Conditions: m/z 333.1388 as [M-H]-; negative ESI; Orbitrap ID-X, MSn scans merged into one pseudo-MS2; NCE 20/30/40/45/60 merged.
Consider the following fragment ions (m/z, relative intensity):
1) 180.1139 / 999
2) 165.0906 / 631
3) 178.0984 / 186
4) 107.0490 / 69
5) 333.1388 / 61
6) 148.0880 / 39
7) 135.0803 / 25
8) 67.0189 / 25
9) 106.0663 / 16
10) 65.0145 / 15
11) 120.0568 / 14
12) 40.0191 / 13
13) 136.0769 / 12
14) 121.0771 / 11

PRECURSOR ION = C16H21N4O2S-
FORMULA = C16H22N4O2S
SMILES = CC(NC(=O)Nc1cc(C2CCCOC2)nn1C)c1cccs1
